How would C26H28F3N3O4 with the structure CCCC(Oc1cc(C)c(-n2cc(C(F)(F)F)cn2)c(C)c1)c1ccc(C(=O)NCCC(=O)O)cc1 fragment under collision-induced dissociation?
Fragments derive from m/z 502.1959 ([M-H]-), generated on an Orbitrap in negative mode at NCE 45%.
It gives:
strong (>30%): 174.0919 [C11H12NO-] 218.0816 [C12H12NO3-] 255.0743
medium (5-30%): 146.0606 [C9H8NO-] 195.0557 227.0558
weak (<5%): 41.9982 [CNO-] 226.0473 246.1127 [C14H16NO3-] 254.0668 [C12H9F3N2O-] 430.1716
